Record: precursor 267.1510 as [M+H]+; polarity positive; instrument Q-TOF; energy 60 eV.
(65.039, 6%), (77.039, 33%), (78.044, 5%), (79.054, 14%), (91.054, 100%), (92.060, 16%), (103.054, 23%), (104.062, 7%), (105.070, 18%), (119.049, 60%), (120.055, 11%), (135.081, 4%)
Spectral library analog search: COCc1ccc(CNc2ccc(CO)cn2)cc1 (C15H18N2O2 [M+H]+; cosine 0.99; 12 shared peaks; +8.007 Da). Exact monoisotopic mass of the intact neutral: 266.1431. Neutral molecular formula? C14H19FN2O2. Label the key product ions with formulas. 135.081 C9H11O+; 119.049 C8H7O+; 105.070 C8H9+; 104.062 C8H8+; 103.054 C8H7+; 91.054 C7H7+; 79.054 C6H7+; 77.039 C6H5+. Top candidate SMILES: COCc1ccc(CN2CC(F)CC2C(N)=O)cc1.
